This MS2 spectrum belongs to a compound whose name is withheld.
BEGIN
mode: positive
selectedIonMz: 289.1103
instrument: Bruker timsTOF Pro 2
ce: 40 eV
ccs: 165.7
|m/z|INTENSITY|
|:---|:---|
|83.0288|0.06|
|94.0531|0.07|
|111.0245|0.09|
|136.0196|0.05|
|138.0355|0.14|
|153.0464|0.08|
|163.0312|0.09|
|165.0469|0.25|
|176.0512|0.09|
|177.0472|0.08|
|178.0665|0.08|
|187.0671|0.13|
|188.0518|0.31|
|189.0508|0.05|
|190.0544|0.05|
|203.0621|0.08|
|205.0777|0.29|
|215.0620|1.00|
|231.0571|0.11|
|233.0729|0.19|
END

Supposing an [M+H]+ ion, M works out to 289.1103 - 1.0073 = 288.1030 Da.
We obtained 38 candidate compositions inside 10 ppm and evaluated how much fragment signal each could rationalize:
C15H17N2O2P +0.9 ppm, 91%
C14H13FN4O2 +2.7 ppm, 99%
C9H14ClFN8 +5.6 ppm, 94%
Since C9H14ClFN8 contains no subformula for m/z 187.0671, and C14H13FN4O2 yields C11H8FN2+, the latter is preferred.
Fragment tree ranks C14H13FN4O2 first (+2.7 ppm, RDBE 10).
Going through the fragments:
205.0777 C11H10FN2O+, loss of C3H4N2O
188.0518 C11H7FNO+, loss of C3H7N3O
187.0671 C11H8FN2+, loss of C3H6N2O2
165.0469 C8H6FN2O+, loss of C6H8N2O
138.0355 C7H5FNO+, loss of C7H9N3O
The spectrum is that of 5-fluoro-2-[3-(3-methyl-1,2,4-oxadiazol-5-yl)pyrrolidin-1-yl]-1,3-benzoxazole, C14H13FN4O2, SMILES Cc1noc(C2CCN(c3nc4cc(F)ccc4o3)C2)n1.
